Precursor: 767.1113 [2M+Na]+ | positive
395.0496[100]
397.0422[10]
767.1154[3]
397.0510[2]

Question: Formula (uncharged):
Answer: C18H16N2O3S2
Question: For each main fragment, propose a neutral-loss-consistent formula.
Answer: 395.0496 C18H16N2NaO3S2+
Question: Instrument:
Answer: Bruker timsTOF Pro 2
Question: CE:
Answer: 20 eV
Question: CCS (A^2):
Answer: 268.6
